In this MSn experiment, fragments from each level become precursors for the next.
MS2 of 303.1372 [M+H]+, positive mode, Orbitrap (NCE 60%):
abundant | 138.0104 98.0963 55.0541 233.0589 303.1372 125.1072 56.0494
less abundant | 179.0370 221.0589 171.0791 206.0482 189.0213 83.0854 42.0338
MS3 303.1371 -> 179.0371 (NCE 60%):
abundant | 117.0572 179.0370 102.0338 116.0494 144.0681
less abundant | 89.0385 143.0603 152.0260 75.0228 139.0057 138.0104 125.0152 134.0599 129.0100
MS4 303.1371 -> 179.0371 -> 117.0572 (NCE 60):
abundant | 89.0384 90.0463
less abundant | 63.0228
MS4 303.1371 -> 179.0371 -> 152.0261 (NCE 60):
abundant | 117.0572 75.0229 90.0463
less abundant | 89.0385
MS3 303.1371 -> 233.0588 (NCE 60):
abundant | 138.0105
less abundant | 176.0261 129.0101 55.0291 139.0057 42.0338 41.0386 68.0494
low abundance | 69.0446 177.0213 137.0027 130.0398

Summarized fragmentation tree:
C16H20ClN4+ -(C5H10)-> C11H10ClN4+
1. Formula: C16H19ClN4
2. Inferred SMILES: c1ccc(-c2nnc(C)c(N3CCC(C)CC3)n2)cc1Cl
